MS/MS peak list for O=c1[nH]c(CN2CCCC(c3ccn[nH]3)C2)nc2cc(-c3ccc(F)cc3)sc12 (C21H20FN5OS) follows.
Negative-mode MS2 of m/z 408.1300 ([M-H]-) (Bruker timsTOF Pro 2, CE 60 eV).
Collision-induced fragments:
(81.975 6);
(151.002 4);
(169.077 2);
(202.013 7);
(216.016 13) (C11H5FN2S-);
(229.023 3) (C12H6FN2S-);
(244.011 2);
(245.019 5) (C12H6FN2OS-);
(257.019 13) (C13H6FN2OS-);
(258.026 100);
(270.015 3) (C13H5FN3OS-);
(274.045 9) (C13H9FN3OS-);
(284.029 15);
(286.045 5) (C14H9FN3OS-)
CCS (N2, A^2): 200.6
